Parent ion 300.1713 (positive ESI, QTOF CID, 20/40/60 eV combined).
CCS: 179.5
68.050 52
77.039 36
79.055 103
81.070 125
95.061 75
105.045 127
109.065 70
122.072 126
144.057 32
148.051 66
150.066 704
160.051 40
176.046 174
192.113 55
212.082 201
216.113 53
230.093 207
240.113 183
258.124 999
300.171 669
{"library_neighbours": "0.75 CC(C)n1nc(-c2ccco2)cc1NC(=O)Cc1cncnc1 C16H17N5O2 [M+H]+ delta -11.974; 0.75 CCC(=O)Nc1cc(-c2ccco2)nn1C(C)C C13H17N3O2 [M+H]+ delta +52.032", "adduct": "[M+H]+", "neutral_mass": "299.1634", "formula": "C17H21N3O2", "fragments": "258.124 C14H16N3O2+, 240.113 C14H14N3O+, 230.093 C12H12N3O2+, 212.082 C12H10N3O+, 150.066 C7H8N3O+", "name": "N-[3-(furan-2-yl)-1-(propan-2-yl)-1H-pyrazol-5-yl]spiro[2.3]hexane-1-carboxamide", "smiles": "CC(C)n1nc(-c2ccco2)cc1NC(=O)C1CC12CCC2"}
